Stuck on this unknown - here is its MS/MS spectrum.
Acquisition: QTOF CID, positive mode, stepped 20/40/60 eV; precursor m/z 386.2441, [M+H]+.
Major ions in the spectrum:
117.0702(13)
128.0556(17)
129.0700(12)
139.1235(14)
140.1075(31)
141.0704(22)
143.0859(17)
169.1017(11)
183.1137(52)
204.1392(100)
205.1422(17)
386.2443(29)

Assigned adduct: [M+H]+. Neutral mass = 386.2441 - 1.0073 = 385.2368 Da.
Exam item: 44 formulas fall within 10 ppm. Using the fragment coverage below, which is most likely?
C22H31N3O3 +0.7 ppm, 94%
C15H31N9OS -1.0 ppm, 84%
C15H28FN9O2 +4.7 ppm, 89%
C22H31N3O3 explains the most fragment signal, so it is taken as the formula (+0.7 ppm, 9 rings plus double bonds).
Reading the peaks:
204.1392 C13H18NO+, loss of C9H14N2O2
183.1137 C9H15N2O2+, loss of C13H17NO
143.0859 C11H11+, loss of C11H21N3O3
141.0704 C11H9+, loss of C11H23N3O3
140.1075 C8H14NO+, loss of C14H18N2O2
So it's C1CC(NC(=O)N2CC(c3ccccc3)C3COCCC32)CCC1C(=O)NC, which fits C22H31N3O3.
